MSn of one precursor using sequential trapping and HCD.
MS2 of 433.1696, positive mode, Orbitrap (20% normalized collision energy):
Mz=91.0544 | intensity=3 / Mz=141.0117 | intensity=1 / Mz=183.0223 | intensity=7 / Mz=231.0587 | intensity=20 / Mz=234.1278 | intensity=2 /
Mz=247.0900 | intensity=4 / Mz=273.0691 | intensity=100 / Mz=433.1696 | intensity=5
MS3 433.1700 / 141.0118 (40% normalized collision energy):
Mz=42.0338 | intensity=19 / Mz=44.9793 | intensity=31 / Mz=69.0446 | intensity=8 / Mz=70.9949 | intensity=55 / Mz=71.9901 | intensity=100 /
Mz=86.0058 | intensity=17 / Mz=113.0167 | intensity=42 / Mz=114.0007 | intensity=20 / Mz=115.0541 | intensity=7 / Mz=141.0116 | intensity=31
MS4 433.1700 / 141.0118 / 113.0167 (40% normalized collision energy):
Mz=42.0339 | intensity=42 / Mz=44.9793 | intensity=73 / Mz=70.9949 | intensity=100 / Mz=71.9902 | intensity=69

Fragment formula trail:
C24H25N4O2S+, minus C19H20N2O gives C5H5N2OS+, minus CO gives C4H5N2S+
Adduct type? [M+H]+. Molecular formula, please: C24H24N4O2S. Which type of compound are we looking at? Organoheterocyclic compounds > Indoles and derivatives > Indoles. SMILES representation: CC(=O)N(Cc1ccccc1)c1nc(C)c(C(=O)NCCc2c[nH]c3ccccc23)s1.
